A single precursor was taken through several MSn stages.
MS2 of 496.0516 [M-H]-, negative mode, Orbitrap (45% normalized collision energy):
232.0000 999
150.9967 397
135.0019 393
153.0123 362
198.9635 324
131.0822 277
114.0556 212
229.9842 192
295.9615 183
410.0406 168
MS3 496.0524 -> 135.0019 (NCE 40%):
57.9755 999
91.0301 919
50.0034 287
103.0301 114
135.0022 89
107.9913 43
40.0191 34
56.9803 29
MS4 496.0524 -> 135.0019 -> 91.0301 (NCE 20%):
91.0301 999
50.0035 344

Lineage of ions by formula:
C17H18N7O5S3- -(C11H15N5O5S2)-> C6H3N2S- -(CS)-> C5H3N2-
Q: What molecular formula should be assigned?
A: C17H19N7O5S3
Q: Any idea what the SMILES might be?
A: NC(N)=NCCCC(NC(=O)c1sccc1NS(=O)(=O)c1cccc2nsnc12)C(=O)O
